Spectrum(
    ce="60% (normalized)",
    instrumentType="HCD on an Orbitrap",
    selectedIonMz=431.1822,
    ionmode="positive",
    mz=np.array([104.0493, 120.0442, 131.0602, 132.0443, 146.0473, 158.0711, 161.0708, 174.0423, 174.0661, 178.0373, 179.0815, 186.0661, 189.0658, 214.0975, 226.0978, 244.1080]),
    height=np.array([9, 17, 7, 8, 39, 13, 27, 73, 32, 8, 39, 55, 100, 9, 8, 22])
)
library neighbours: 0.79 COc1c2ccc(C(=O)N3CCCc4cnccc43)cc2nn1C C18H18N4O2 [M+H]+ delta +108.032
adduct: [M+H]+
neutral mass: 430.1753
formula: C23H22N6O3
fragments: 244.1080 C13H14N3O2+; 189.0658 C10H9N2O2+; 186.0661 C10H8N3O+; 174.0661 C9H8N3O+; 174.0423 C9H6N2O2+; 161.0708 C9H9N2O+; 146.0473 C8H6N2O+; 120.0442 C7H6NO+
groups: amide, methoxy, benzene ring, pyridine, pyrazole
smiles: c1ccncc1-c1ccc(=O)n(CC2CN(C(=O)c3ccc4c(OC)n(C)nc4c3)C2)n1
